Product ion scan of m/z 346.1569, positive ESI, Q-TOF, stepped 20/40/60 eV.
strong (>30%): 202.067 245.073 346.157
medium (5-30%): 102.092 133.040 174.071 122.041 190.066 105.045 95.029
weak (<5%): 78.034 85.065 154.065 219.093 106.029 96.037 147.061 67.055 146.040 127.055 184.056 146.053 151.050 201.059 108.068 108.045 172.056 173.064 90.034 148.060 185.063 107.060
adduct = [M+H]+
formula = C18H20FN3O3
smiles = O=C(NCc1ccc(Oc2ccc(F)cc2)nc1)NCC1CCOC1
